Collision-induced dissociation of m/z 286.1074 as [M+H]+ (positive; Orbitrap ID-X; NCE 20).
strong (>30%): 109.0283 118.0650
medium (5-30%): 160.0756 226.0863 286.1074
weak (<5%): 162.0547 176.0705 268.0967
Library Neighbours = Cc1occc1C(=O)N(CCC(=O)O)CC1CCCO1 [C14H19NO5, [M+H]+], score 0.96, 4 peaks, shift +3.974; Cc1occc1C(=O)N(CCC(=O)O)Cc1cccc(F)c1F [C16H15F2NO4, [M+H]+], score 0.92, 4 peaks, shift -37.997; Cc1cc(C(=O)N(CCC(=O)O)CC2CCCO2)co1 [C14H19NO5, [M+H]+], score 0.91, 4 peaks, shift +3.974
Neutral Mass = 285.1001
Candidate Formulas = C16H15NO4 (+0.1 ppm), C7H17FN5O4P (-0.3 ppm), C9H21ClN3O3P (-2.7 ppm), C13H16FNO5 (-4.0 ppm), C17H16FNS (+4.8 ppm); 17 CHNOPSFCl formulas within 5 ppm
Formula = C16H15NO4
Fragments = 226.0863 C14H12NO2+; 160.0756 C10H10NO+; 118.0650 C8H8N+; 109.0283 C6H5O2+
Rdbe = 10
Smiles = Cc1ccc(C(=O)N2CC(CC(=O)O)c3ccccc32)o1
